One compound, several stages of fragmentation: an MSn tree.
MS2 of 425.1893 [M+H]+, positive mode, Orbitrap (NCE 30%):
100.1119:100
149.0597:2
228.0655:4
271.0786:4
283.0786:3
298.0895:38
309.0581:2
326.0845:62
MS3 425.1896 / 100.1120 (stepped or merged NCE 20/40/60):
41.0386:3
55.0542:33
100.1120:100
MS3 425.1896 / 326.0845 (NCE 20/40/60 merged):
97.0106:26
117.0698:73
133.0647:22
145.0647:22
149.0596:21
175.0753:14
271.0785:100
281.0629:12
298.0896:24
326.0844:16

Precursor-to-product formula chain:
C24H29N2O3S+, minus C18H15NO3S gives C6H14N+
C24H29N2O3S+, minus C6H13N gives C18H16NO3S+
Question: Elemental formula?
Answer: C24H28N2O3S
Question: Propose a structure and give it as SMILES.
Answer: c1c(C(=O)NCC(c2cccs2)N2CCCCCC2)oc2cc(C)cc(C)c2c1=O
